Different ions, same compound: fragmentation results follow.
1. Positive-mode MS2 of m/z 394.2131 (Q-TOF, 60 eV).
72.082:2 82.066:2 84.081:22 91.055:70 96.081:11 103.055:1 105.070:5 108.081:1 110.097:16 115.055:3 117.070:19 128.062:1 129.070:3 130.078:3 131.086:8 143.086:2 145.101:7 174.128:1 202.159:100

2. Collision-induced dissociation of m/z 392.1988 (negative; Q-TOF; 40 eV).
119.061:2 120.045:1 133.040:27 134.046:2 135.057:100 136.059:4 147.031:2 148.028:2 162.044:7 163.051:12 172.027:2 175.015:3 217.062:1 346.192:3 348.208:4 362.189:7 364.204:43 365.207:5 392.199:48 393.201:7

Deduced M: 393.2058 from 394.2131 as [M+H]+, 393.2061 from 392.1988 as [M-H]-.
Candidate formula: C23H27N3O3
Identify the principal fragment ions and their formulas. from the [M+H]+ precursor, 202.159 C14H20N+; 117.070 C9H9+; 110.097 C7H12N+; 91.055 C7H7+; 84.081 C5H10N+
Please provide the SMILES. CC(C(=O)Nc1cccc2c1OCC(=O)N2)N1CCC(Cc2ccccc2)CC1
